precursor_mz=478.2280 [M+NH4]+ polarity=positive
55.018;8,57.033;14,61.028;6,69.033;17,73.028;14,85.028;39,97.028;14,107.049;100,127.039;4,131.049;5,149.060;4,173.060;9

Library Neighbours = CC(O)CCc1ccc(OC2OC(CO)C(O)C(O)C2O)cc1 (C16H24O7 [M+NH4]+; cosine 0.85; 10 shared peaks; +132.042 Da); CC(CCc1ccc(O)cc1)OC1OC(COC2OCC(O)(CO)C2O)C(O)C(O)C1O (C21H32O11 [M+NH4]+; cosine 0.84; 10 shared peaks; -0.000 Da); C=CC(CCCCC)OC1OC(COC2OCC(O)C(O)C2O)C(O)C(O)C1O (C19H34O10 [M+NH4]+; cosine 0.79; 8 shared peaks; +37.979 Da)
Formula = C21H32O11
Fragments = 107.049 C7H7O+; 97.028 C5H5O2+; 85.028 C4H5O2+; 69.033 C4H5O+; 57.033 C3H5O+
Diagnostic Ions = 107.049 = hydroxybenzyl
Smiles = CC(CCc1ccc(O)cc1)OC1OC(COC2OC(CO)C(O)C2O)C(O)C(O)C1O
Name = 6''-Arabinosylrhododendrin
Reported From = Betula platyphylla, Betula pendula
Instrument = Orbitrap ID-X
Collision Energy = NCE 60%
